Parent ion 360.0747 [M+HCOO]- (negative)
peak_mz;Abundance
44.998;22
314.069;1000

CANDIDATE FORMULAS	C12H12F3N5S (-0.2 ppm), C11H16F3NO4S (+4.1 ppm), C14H13ClF3N3 (+4.7 ppm), C9H13N7O4S (+4.8 ppm); 29 CHNOPSFCl formulas within 5 ppm
FORMULA	C12H12F3N5S
FRAGMENTS	314.069 C12H11F3N5S-
SMILES	Cc1nnc(N2CC(Nc3ccc(C(F)(F)F)cn3)C2)s1
NAME	N-[1-(5-Methyl-1,3,4-thiadiazol-2-yl)azetidin-3-yl]-5-(trifluoromethyl)pyridin-2-amine
INSTRUMENT	Orbitrap ID-X
COLLISION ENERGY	NCE 15%
